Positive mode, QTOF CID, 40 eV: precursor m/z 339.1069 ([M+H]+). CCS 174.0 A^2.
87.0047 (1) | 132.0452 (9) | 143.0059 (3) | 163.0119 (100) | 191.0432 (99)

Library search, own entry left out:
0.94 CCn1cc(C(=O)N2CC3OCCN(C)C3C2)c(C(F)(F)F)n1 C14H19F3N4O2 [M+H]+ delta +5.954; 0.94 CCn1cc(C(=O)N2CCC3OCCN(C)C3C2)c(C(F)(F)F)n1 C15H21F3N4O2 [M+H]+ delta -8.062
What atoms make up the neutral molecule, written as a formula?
C15H13F3N4O2
Major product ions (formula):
191.0432 C7H6F3N2O+; 163.0119 C5H2F3N2O+
Putative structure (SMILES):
CCn1cc(C(=O)NCc2nc3ccccc3o2)c(C(F)(F)F)n1
